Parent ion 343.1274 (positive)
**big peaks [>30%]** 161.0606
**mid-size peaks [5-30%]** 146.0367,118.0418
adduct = [M+H]+
candidate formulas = C16H17F3N2O3 (+2.9 ppm), C18H24ClFOS (-5.6 ppm), C11H15F5N6O (-7.7 ppm), C22H15FN2O (+9.6 ppm); 76 CHNOPSFCl formulas within 10 ppm
formula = C16H17F3N2O3
precursor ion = C16H18F3N2O3+
fragments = 146.0367 C9H6O2+, 118.0418 C8H6O+
smiles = COc1ccc2oc(CN3CC(C(N)=O)C(C(F)(F)F)C3)cc2c1
instrument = Bruker timsTOF Pro 2
collision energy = 40 eV
ccs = 177.1
